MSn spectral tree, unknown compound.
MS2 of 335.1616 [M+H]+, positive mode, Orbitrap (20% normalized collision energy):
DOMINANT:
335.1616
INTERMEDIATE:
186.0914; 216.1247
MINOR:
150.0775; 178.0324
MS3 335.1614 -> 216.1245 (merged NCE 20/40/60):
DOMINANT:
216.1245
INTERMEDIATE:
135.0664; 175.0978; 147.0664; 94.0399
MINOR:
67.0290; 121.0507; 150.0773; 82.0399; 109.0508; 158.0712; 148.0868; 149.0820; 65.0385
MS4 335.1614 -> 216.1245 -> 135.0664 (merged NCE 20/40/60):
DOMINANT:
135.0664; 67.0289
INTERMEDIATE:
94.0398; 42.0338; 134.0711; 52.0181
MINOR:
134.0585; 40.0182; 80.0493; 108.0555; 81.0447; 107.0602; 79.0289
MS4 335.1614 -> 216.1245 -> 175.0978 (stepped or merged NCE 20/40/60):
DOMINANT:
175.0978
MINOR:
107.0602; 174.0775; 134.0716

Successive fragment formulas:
C18H19N6O+ -(C7H5NO)-> C11H14N5+ -(C5H7N)-> C6H7N4+
C18H19N6O+ -(C7H5NO)-> C11H14N5+ -(C2H3N)-> C9H11N4+
{"formula": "C18H18N6O", "smiles": "c1(C)nnc2c(N3CCCC(c4nc5ccccc5o4)C3)nccn12"}
